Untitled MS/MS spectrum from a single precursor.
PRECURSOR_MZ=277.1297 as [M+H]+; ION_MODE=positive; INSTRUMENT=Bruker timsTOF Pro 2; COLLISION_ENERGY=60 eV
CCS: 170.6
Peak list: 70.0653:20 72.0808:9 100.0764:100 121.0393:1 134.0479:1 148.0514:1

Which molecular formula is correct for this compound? C13H16N4O3
Which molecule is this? 2-(morpholin-4-yl)-N-(2-oxo-2,3-dihydro-1H-1,3-benzodiazol-5-yl)acetamide
Assigned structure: c1cc(NC(=O)CN2CCOCC2)cc2[nH]c(=O)[nH]c12
